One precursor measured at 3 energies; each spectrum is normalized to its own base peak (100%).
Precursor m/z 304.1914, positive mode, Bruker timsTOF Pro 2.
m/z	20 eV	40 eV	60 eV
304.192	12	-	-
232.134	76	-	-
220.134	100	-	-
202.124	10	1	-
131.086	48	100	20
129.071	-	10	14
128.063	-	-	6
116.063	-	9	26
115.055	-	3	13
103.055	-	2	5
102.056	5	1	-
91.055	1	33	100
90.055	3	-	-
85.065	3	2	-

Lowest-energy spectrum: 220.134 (C13H18NO2+) on top. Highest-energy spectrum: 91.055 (C7H7+) on top.
Question: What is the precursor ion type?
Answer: [M+H]+
Question: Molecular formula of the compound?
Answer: C18H25NO3
Question: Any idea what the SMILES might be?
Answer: O=C(CCOC1CCOCC1)NC1CC(c2ccccc2)C1
